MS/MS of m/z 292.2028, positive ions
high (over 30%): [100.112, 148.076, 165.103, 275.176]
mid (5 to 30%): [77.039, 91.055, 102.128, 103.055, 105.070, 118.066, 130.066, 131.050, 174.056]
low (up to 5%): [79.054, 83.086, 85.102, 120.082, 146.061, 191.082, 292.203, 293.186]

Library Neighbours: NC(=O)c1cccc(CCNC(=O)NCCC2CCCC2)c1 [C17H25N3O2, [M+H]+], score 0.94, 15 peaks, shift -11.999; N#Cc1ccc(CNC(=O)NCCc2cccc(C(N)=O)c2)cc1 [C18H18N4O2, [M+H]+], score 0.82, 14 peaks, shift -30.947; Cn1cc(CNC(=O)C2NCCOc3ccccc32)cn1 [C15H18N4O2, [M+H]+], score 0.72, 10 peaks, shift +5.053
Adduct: [M+H]+
Candidate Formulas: C9H25N9S (+0.6 ppm), C13H26FN3O3 (-1.0 ppm), C16H25N3O2 (+2.9 ppm), C11H26ClN7 (+5.8 ppm); 9 CHNOPSFCl formulas within 10 ppm
Formula: C16H25N3O2
Precursor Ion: C16H26N3O2+
Fragments: 275.176 C16H23N2O2+; 148.076 C9H10NO+; 100.112 C6H14N+
Diagnostic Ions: 91.055 = benzyl/tropylium; 77.039 = phenyl
Smiles: CCC(CC)CNC(=O)NCCc1cccc(C(N)=O)c1
Instrument: Bruker timsTOF Pro 2
Collision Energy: 20/40/60 eV combined
Ccs: 165.9
